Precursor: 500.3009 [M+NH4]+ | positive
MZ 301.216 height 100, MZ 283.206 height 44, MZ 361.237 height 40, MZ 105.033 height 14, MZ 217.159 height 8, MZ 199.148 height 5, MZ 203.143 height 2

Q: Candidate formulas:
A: C29H38O6 (+0.5 ppm), C24H39ClF4N2O (-3.4 ppm), C23H34N10S (-3.7 ppm), C17H33F3N10O3 (-3.8 ppm), C18H37F2N8O3P (-4.9 ppm); 69 CHNOPSFCl formulas within 5 ppm
Q: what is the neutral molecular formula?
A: C29H38O6
Q: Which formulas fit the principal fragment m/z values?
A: 361.237 C22H33O4+, 301.216 C20H29O2+, 283.206 C20H27O+, 217.159 C15H21O+, 105.033 C7H5O+
Q: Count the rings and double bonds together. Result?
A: 11
Q: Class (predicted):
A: Prenol lipids / Diterpenoids
Q: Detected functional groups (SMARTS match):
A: ester; ketone; alcohol; benzene ring
Q: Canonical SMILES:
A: c1cccc(C(=O)OC2C(OC(C)=O)C3CC(O)C4(C)CCC3(C4)C3(C)CC(=O)CC(C)(C)C23)c1
Q: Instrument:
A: Orbitrap ID-X
Q: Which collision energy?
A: NCE 20
